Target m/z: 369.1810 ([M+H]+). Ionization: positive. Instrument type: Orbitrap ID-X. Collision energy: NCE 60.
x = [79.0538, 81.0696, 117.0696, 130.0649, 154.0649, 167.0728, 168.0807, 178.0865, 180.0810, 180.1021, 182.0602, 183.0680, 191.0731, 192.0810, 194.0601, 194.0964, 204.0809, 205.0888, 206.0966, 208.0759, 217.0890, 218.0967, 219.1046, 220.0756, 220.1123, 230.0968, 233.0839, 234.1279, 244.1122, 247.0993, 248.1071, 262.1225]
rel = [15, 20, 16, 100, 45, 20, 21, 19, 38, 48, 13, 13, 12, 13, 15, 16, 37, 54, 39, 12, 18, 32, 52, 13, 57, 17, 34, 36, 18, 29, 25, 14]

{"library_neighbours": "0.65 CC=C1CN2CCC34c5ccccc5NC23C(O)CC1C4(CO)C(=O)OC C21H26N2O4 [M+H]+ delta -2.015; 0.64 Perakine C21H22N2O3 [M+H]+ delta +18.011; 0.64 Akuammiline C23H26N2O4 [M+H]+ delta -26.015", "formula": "C21H24N2O4", "class": "Alkaloids and derivatives > Vobasan alkaloids", "smiles": "CC=C1C[N+](C)([O-])C2Cc3c([nH]c4ccccc34)C(=O)CC1C2C(=O)OC"}
